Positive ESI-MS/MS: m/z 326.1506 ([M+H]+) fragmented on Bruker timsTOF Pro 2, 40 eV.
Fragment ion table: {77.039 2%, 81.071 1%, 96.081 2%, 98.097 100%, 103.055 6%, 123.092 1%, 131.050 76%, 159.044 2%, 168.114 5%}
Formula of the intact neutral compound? C18H19N3O3. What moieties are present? amide, benzene ring, furan. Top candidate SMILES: O=C(Cc1coc2ccccc12)N1CCCCCC1c1ncon1. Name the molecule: 2-(1-benzofuran-3-yl)-1-[2-(1,2,4-oxadiazol-3-yl)azepan-1-yl]ethan-1-one.
